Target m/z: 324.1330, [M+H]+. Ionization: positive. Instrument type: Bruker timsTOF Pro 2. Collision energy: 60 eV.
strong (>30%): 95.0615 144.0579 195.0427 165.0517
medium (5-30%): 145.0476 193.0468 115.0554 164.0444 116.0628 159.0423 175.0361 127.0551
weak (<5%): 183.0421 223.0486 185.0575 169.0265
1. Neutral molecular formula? C16H16F3N3O
2. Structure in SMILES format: Cn1ccnc1CNC(=O)C1CC1c1cccc(C(F)(F)F)c1
